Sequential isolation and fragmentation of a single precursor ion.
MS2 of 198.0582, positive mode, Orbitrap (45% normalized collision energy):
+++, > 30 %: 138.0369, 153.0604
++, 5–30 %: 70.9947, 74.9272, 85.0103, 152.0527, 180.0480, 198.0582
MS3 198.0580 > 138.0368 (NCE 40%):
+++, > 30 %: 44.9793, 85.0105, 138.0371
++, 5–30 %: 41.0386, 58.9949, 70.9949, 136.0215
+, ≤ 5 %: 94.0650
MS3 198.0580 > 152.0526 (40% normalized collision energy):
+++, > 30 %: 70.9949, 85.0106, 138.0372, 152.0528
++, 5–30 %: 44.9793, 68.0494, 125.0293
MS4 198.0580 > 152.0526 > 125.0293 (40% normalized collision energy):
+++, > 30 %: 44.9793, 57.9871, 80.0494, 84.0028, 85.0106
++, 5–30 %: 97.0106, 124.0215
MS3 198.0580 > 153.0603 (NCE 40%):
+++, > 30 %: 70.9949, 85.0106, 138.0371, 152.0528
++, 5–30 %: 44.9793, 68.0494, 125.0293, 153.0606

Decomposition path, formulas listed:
C9H12NO2S+ -(C2H4O2)-> C7H8NS+
C9H12NO2S+ -(CH2O2)-> C8H10NS+ -(C2H3)-> C6H7NS+
C9H12NO2S+ -(CHO2)-> C8H11NS+
- which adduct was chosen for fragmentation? [M+H]+
- Best-fit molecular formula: C9H11NO2S
- SMILES: Cc1nc(C2CC2)sc1CC(=O)O
